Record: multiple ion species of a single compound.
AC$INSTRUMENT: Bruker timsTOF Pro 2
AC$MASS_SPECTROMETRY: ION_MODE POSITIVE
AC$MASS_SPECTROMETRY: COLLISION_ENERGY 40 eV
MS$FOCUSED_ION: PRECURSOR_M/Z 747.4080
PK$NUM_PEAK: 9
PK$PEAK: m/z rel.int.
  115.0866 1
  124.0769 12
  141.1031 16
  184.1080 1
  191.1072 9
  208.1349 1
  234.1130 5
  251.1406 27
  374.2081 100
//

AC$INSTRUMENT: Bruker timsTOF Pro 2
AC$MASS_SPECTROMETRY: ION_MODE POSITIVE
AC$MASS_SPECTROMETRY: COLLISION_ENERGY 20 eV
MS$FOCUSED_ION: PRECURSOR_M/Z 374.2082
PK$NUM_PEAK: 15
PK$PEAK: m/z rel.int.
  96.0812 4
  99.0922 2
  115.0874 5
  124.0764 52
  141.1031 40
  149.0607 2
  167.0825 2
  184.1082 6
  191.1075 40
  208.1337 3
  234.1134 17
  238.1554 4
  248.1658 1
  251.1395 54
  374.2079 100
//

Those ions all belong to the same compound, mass 373.2004 from 747.4080 as [2M+H]+, 373.2009 from 374.2082 as [M+H]+.
1. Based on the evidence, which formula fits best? C20H27N3O4
2. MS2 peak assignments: from the [2M+H]+ precursor, 374.2081 C20H28N3O4+; 251.1406 C13H19N2O3+; 191.1072 C12H15O2+; 141.1031 C7H13N2O+; 124.0769 C7H10NO+
3. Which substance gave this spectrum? 3-(1-cyclopropyl-5-oxopyrrolidin-3-yl)-1-[2-(2,3-dihydro-1,4-benzodioxin-6-yl)-2-methylpropyl]urea
4. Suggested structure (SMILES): CC(C)(CNC(=O)NC1CC(=O)N(C2CC2)C1)c1ccc2c(c1)OCCO2
